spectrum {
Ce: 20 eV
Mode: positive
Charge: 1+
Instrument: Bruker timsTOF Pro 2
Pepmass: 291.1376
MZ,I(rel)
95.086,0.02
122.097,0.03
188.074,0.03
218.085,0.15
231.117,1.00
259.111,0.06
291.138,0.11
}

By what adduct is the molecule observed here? [M+H]+
Formula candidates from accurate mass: C12H22N2O4S (+1.0 ppm), C12H20ClFN4O (-2.2 ppm), C13H15FN6O (+4.1 ppm), C14H23ClO4 (+6.3 ppm), C8H15F5N6 (+8.6 ppm); 29 CHNOPSFCl formulas within 10 ppm
Which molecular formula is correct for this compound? C12H22N2O4S
Looking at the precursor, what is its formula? C12H23N2O4S+
Calculate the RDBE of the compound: 3
Compound: methyl (3aS,7aS)-2-(dimethylsulfamoyl)-octahydro-1H-isoindole-3a-carboxylate
SMILES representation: COC(=O)C12CCCCC1CN(S(=O)(=O)N(C)C)C2
